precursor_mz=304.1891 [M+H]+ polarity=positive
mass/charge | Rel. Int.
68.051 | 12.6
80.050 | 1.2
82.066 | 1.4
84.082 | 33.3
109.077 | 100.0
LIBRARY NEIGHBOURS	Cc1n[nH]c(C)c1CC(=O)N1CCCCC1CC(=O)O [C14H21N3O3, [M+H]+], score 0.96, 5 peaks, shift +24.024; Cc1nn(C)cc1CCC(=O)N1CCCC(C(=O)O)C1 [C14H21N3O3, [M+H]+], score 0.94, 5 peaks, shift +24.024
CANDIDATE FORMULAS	C13H25F4NO2 (-1.1 ppm), C14H21N7O (+3.5 ppm), C13H25N3O5 (+7.9 ppm); 15 CHNOPSFCl formulas within 10 ppm
FORMULA	C14H21N7O
FRAGMENTS	109.077 C6H9N2+; 84.082 C5H10N+; 68.051 C4H6N+
SMILES	Cc1n[nH]c(C)c1CN1CCCC(n2cnc(C(N)=O)n2)C1
INSTRUMENT	Bruker timsTOF Pro 2
COLLISION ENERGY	60 eV
CCS	171.2
